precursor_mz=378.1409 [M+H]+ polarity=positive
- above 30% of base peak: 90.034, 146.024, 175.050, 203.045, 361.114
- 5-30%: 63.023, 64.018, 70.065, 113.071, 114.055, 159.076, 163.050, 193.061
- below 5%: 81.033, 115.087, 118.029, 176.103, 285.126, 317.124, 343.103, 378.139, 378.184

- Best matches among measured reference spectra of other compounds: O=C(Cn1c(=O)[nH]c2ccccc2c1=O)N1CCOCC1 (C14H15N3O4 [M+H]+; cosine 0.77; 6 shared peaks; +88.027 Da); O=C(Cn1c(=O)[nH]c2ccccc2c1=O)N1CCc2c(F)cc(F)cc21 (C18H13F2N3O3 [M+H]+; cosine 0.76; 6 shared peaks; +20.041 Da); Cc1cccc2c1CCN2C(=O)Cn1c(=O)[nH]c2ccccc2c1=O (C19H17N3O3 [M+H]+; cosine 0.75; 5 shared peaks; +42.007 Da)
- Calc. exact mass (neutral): 377.1335
- Formula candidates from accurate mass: C16H19N5O6 (+0.2 ppm), C15H25FN3O3PS (-0.5 ppm), C18H29Cl2NOS (-2.8 ppm); 50 CHNOPSFCl formulas within 5 ppm
- Give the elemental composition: C16H19N5O6
- Unsaturation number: 10
- Which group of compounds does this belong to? Organic acids and derivatives / Carboxylic acids and derivatives
- Which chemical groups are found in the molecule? carboxylic acid; amide; urea; benzene ring; pyrimidine
- Please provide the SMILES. NC(=O)NCCCC(NC(=O)Cn1c(=O)[nH]c2ccccc2c1=O)C(=O)O
- Instrument: Orbitrap ID-X, MSn scans merged into one pseudo-MS2
- CE: NCE 15/20/40/60 merged
